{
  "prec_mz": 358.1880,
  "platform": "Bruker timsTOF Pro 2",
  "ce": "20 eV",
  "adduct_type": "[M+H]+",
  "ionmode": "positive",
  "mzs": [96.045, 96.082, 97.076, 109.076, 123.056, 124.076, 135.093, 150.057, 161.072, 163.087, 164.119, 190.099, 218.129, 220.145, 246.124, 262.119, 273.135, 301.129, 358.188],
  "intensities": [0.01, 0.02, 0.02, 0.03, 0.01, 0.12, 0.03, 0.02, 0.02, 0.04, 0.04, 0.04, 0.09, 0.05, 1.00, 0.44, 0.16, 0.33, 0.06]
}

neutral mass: 357.1801
precursor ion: C18H24N5O3+
fragments: 301.129 C15H17N4O3+; 273.135 C14H17N4O2+; 262.119 C13H16N3O3+; 246.124 C13H16N3O2+; 124.076 C7H10NO+
formula: C18H23N5O3
rdbe: 10
groups: amide, lactam, pyrazole
smiles: Cc1cc(CNC(=O)C2CC(=O)N(C3CC3)C2c2cnn(C)c2C)on1
